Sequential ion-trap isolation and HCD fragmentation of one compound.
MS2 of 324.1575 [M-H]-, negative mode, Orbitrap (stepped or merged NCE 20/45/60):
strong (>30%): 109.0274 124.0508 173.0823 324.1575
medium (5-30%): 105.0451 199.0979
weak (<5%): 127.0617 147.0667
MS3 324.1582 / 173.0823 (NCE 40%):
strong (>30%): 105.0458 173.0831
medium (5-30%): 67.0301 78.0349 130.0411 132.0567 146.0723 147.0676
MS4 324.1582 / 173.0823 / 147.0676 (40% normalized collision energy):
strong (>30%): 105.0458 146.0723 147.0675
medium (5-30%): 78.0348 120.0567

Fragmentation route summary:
C16H18N7O-, minus C7H9N3O gives C9H9N4-, minus C2H2 gives C7H7N4-
Assigned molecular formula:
C16H19N7O
What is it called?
4-methoxy-6-(4-{6-methyl-5H-pyrrolo[3,2-d]pyrimidin-4-yl}piperazin-1-yl)pyrimidine
Suggested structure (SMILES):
COc1cc(N2CCN(c3ncnc4cc(C)[nH]c34)CC2)ncn1
